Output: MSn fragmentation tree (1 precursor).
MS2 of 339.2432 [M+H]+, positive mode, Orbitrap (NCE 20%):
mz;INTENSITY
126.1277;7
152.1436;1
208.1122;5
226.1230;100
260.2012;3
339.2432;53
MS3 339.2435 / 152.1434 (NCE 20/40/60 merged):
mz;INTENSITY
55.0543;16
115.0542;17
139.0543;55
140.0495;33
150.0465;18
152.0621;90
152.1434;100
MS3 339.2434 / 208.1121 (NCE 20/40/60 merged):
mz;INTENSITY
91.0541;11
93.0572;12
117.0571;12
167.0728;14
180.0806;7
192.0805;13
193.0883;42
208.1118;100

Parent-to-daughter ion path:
C22H31N2O+, minus C12H13NO gives C10H18N+
C22H31N2O+, minus C7H17NO gives C15H14N+
formula: C22H30N2O
class: Phenylbutylamines
name: Pirmenol
smiles: c1ccc(C(O)(CCCN2C(C)CCCC2C)c2ccccc2)nc1
